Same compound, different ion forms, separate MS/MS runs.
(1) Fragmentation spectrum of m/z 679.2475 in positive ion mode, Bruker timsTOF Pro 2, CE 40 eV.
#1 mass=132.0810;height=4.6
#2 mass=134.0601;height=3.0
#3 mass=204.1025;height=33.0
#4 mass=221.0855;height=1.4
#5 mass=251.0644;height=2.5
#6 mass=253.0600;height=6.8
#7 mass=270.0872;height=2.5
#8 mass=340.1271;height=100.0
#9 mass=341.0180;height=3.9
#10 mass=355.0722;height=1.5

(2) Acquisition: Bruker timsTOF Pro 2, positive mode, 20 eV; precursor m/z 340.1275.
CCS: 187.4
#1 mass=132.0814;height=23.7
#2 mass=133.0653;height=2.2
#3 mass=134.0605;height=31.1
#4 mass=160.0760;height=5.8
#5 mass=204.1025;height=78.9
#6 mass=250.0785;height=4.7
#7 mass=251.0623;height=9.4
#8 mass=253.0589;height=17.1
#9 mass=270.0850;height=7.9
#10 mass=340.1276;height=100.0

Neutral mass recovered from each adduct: 339.1201 from 679.2475 as [2M+H]+; 339.1202 from 340.1275 as [M+H]+.
Q: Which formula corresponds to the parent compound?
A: C16H16F3N3O2
Q: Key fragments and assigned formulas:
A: from the [2M+H]+ precursor, 340.1271 C16H17F3N3O2+, 204.1025 C12H14NO2+, 134.0601 C8H8NO+, 132.0810 C9H10N+
Q: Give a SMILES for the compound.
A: O=C(NC1CC(O)C1)c1ccc(Cn2ccc(C(F)(F)F)n2)cc1
